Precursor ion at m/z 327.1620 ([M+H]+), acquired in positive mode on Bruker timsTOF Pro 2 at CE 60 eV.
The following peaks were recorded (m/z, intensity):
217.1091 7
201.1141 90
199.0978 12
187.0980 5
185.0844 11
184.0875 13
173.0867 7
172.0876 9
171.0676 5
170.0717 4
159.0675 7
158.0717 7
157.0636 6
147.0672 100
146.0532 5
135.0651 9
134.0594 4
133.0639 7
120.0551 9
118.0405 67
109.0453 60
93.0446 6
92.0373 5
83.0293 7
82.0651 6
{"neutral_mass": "326.1543", "precursor_ion": "C18H20FN4O+", "fragments": "199.0978 C11H11N4+, 118.0405 C6H4N3+, 109.0453 C7H6F+", "diagnostic_ions": "109.0453 = fluorobenzyl", "formula": "C18H19FN4O", "rdbe": "11", "groups": "alcohol; benzene ring; pyrrolidine; pyrimidine; aryl fluoride", "smiles": "OCC1(Cc2ccc(F)cc2)CCN(c2ncnc3[nH]ccc23)C1"}
